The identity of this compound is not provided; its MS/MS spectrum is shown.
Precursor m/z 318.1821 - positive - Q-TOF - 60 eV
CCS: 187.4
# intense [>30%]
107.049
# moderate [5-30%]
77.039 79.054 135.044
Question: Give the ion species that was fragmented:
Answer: [M+H]+
Question: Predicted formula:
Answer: C17H23N3O3
Question: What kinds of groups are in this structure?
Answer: ester; aniline nitrogen; benzene ring
Question: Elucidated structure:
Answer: CCCc1nnc(NCc2ccc(C(=O)OC(C)(C)C)cc2)o1
